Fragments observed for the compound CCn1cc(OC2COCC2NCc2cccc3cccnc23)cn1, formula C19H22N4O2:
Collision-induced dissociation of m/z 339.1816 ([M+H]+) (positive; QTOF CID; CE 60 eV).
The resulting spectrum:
{"peak_mz": [89.039, 115.055, 116.051, 130.065, 141.058, 142.065, 157.077],
 "RelativeIntensity": [0.02, 0.23, 0.11, 0.04, 0.22, 1.00, 0.04]}
CCS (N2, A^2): 182.0
